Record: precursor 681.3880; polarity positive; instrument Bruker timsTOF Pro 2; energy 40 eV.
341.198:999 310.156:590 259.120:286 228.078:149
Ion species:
[2M+H]+
Which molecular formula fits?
C19H24N4O2
Annotate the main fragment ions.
341.198 C19H25N4O2+; 310.156 C18H20N3O2+; 259.120 C13H15N4O2+; 228.078 C12H10N3O2+
What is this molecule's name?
1-cyclohexyl-N-[2-methyl-3-(methylcarbamoyl)phenyl]-1H-pyrazole-4-carboxamide
Translate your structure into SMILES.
CNC(=O)c1cccc(NC(=O)c2cnn(C3CCCCC3)c2)c1C
